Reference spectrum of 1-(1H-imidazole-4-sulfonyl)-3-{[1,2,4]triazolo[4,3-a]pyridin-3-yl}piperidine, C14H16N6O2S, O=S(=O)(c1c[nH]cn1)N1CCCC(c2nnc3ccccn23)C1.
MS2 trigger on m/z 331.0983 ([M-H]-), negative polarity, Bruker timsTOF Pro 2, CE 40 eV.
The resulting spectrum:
large [> 30 %]: 129.985,146.003 [C3H4N3O2S-] | medium [5–30 %]: 77.965 [NO2S-],82.017,158.003 [C4H4N3O2S-],331.099 [C14H15N6O2S-] | small [≤ 5 %]: 67.030 [C3H3N2-],130.992 [C3H3N2O2S-],172.088
Collision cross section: 170.8
